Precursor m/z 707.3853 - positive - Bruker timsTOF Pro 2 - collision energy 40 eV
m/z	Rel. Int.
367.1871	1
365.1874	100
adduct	[2M+Na]+
formula	C17H30N2O3S
